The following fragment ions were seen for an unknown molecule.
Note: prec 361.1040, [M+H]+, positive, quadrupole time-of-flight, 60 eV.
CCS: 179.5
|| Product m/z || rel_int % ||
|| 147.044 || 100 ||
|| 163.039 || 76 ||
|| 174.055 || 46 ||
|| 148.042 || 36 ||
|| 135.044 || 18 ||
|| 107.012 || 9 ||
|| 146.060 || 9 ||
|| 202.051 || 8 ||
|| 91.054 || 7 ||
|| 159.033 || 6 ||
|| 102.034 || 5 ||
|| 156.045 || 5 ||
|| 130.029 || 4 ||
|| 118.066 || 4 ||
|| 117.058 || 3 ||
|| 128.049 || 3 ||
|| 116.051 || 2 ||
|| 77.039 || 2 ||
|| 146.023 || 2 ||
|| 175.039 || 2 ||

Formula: C17H16N2O7
Smiles: O=C(O)C1CN(C(=O)c2ncoc2-c2ccc3c(c2)OCCO3)CCO1
